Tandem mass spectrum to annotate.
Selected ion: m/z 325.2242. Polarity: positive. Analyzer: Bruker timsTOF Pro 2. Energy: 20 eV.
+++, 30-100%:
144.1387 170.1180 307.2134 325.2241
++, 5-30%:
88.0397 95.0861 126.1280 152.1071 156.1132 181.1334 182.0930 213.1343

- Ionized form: [M+H]+
- Neutral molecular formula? C16H28N4O3
- What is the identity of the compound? 1-[(2-hydroxycyclohexyl)methyl]-1-methyl-3-{2-[3-(propan-2-yl)-1,2,4-oxadiazol-5-yl]ethyl}urea
- Which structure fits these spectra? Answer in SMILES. CC(C)c1noc(CCNC(=O)N(C)CC2CCCCC2O)n1
